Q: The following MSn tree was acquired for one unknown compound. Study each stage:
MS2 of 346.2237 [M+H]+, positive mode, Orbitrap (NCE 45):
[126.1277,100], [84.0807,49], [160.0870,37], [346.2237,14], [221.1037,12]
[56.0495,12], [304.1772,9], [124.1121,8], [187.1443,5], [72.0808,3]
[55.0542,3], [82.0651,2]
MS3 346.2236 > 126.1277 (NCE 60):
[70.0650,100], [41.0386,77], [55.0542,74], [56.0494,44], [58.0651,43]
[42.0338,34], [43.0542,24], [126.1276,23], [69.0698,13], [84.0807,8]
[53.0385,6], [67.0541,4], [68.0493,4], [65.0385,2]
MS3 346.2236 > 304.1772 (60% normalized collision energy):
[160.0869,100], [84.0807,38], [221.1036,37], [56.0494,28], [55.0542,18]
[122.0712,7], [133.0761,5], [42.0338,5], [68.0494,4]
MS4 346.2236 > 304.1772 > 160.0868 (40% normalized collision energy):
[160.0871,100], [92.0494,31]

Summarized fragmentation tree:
C18H28N5O2+ -(C10H12N4O2)-> C8H16N+
C18H28N5O2+ -(C3H6)-> C15H22N5O2+ -(C6H12N2O2)-> C9H10N3+
Empirical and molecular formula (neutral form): C18H27N5O2. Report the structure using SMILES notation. Cc1cc(N2CC3OC(=O)N(C4CCN(C(C)C)CC4)C3C2)ncn1.
